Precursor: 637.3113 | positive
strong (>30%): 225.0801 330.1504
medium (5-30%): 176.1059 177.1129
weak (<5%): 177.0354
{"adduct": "[2M+Na]+", "formula": "C17H25NO2S", "fragments": "330.1504 C17H25NNaO2S+, 225.0801 C9H16NNaO2S+, 177.0354 C8H10NaOS+", "smiles": "Cc1ccccc1CS(=O)C(C)C(=O)NC1CCCCC1", "instrument": "Bruker timsTOF Pro 2", "collision_energy": "40 eV", "ccs": "261.5"}
